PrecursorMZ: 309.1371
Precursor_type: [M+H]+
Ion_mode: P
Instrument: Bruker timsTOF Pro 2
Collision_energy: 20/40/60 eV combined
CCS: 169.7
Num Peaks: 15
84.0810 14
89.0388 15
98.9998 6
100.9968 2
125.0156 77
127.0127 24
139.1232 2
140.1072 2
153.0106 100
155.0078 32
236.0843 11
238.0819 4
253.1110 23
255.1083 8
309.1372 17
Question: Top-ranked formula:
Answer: C16H21ClN2O2
Question: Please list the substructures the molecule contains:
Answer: amide; benzene ring; piperidine; aryl chloride
Question: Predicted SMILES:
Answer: CCC(=O)NC1CCCN(C(=O)c2cccc(Cl)c2C)C1
